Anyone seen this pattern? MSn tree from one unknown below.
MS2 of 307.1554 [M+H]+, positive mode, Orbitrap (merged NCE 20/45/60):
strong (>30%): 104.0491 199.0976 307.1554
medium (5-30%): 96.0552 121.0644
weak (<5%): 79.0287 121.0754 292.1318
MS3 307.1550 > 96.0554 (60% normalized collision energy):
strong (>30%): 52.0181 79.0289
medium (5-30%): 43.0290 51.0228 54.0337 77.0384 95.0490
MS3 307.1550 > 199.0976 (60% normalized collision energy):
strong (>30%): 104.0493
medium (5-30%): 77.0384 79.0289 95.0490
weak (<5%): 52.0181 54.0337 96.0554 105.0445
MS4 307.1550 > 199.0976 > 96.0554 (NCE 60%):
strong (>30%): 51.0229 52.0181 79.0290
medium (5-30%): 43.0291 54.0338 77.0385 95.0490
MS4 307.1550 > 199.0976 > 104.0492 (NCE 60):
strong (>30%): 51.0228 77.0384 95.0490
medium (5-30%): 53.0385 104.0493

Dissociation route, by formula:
C18H19N4O+ -(C7H8O)-> C11H11N4+
formula	C18H18N4O
smiles	n1c(-c2ccccc2)nc(N)c(Cc2ccc(OC)cc2)c1N
